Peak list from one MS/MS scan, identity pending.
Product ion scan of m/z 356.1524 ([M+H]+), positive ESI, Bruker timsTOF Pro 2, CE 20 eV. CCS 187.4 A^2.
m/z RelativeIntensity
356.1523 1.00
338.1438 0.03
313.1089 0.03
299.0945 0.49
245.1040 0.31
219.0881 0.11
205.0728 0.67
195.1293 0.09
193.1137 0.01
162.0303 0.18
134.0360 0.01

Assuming [M+H]+, subtracting the adduct gives 356.1524 - 1.0073 = 355.1451 Da for the neutral.
10 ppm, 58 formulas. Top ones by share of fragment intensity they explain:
C15H27F2NO2S2 0.0 ppm, 99%
C10H20ClF2N9O +1.1 ppm, 100%
C18H18FN5O2 +1.9 ppm, 100%
Result: C18H18FN5O2 (+1.9 ppm, RDBE 12). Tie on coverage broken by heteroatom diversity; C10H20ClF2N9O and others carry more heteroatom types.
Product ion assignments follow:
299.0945 C15H12FN4O2+, loss of C3H7N
245.1040 C12H13N4O2+, loss of C6H6FN
219.0881 C10H11N4O2+, loss of C8H8FN
205.0728 C9H9N4O2+, loss of C9H10FN
162.0303 C7H4N3O2+, loss of C11H15FN2
Substructures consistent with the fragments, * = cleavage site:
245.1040 *CCN(CC(*)C)C(=O)c1ccc2[nH]c(=O)[nH]c2n1
162.0303 *C(=O)c1ccc2[nH]c(=O)[nH]c2n1
The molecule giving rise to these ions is N1(C(=O)c2ccc3[nH]c(=O)[nH]c3n2)CCN(c2ccccc2F)C(C)C1 (C18H18FN5O2).
